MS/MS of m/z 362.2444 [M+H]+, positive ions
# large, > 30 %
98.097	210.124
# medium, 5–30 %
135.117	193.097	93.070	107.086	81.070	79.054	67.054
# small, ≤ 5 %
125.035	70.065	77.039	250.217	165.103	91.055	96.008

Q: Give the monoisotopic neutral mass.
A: 361.2365
Q: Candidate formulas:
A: C20H31N3O3 (+1.6 ppm), C14H32N7O2P (+4.5 ppm), C17H32F5NO (-9.1 ppm); 20 CHNOPSFCl formulas within 10 ppm
Q: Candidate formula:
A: C20H31N3O3
Q: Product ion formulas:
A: 210.124 C10H16N3O2+; 193.097 C10H13N2O2+; 135.117 C10H15+; 107.086 C8H11+; 98.097 C6H12N+; 93.070 C7H9+; 81.070 C6H9+; 79.054 C6H7+
Q: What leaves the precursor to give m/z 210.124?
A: C10H16O
Q: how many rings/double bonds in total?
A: 7
Q: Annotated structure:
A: C(CCC1CCCCC1)C(=O)N1CCCC(NC(=O)c2ccon2)C1C
Q: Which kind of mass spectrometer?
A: Bruker timsTOF Pro 2
Q: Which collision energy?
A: 40 eV
Q: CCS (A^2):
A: 197.4
